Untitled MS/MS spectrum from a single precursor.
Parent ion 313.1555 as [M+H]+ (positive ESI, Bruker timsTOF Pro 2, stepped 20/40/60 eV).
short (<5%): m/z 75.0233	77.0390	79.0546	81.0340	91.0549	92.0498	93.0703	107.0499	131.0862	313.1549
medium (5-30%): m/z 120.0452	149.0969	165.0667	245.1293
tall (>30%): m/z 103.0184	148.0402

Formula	C18H20N2O3
Smiles	C1(C)CCN(C(=O)c2ccc(C(N)=O)cc2)C(c2ccco2)C1
